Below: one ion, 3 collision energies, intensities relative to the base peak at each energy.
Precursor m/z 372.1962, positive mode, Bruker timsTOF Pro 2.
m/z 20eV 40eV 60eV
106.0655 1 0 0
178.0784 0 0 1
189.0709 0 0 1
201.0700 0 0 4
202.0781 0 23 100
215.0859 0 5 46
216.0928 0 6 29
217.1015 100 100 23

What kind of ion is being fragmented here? [M+H]+. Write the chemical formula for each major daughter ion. 217.1015 C17H13+, 216.0928 C17H12+, 215.0859 C17H11+. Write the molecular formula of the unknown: C25H25NO2. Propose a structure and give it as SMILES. O=C(NC(c1ccccc1)c1cccc2ccccc12)C1CC12CCOCC2.
